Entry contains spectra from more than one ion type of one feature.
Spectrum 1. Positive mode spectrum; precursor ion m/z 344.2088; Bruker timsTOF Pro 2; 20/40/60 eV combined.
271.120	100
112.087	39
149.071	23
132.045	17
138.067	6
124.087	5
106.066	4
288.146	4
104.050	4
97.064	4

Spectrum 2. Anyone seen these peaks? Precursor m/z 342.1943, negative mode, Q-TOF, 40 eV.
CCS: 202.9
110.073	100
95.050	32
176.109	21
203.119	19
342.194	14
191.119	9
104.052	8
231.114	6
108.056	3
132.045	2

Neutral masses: 343.2015 from 344.2088 as [M+H]+; 343.2016 from 342.1943 as [M-H]-.
Question: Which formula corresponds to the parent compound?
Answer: C18H25N5O2
Question: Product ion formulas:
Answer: from the [M-H]- precursor, 203.119 C12H15N2O-; 191.119 C11H15N2O-; 176.109 C11H14NO-; 110.073 C5H8N3-; 104.052 C7H6N-
Question: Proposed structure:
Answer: Cc1cc(NC(=O)CNc2ccc(C(=O)NC(C)(C)C)cc2)n(C)n1
